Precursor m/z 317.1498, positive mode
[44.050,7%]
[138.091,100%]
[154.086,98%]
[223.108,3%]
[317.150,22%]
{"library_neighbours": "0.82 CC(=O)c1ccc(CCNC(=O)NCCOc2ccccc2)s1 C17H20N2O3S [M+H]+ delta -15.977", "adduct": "[M+H]+", "neutral_mass": "316.1423", "formula": "C17H20N2O4", "smiles": "COc1ccc(NC(=O)NCCOc2ccccc2)c(OC)c1", "instrument": "Orbitrap ID-X", "collision_energy": "NCE 15"}
